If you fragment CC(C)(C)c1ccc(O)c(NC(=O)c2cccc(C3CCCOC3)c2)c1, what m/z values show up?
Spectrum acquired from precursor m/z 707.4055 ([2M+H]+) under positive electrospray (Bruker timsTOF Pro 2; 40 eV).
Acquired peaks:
189.092 <0.21>
226.135 <0.05>
298.142 <0.13>
354.208 <1.00>
CCS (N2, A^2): 255.4
